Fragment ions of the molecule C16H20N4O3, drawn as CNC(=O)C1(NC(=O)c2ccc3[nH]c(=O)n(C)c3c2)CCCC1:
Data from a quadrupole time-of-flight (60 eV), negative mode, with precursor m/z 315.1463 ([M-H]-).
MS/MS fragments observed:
132.0330: 100 "C7H4N2O-" / 157.0285: 98
172.0518: 93 "C9H6N3O-" / 146.0487: 60 "C8H6N2O-"
147.0560: 48 "C8H7N2O-" / 175.0384: 21
190.0626: 9 "C9H8N3O2-"
CCS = 184.2
